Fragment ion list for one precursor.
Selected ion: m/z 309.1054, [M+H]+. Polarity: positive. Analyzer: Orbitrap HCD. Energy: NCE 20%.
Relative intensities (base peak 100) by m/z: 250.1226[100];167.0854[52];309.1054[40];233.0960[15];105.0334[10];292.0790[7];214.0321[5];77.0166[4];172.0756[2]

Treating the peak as [M+H]+ leaves a neutral of 309.1054 - 1.0073 = 308.0981 Da.
My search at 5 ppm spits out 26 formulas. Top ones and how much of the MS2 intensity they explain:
C10H17F5N2OS -0.2 ppm, 67%
C8H14F2N8OS +0.6 ppm, 100%
C18H16N2OS -0.7 ppm, 100%
C10H18ClFN6S -1.6 ppm, 95%
C20H17ClO +4.3 ppm, 40%
Parsimony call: C18H16N2OS (-0.7 ppm, RDBE 12) beats C8H14F2N8OS, which covers the fragments equally but needs more heteroatom kinds.
Peak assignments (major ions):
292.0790 C18H14NOS+, loss of ammonia (H3N)
250.1226 C17H16NO+, loss of CHNS
233.0960 C17H13O+, loss of CH4N2S
214.0321 C12H8NOS+, loss of C6H9N
105.0334 C7H5O+, loss of C11H12N2S; benzoyl
77.0166 CH5N2S+, loss of C17H12O
Cleavage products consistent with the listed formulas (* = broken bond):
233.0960 *C(C)=C(C(=O)c1ccccc1)C(*)c1ccccc1
105.0334 *C(=O)c1ccccc1
77.0166 *NC(=S)N*
Formula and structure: C18H16N2OS; CC1=C(C(=O)c2ccccc2)C(c2ccccc2)NC(=S)N1
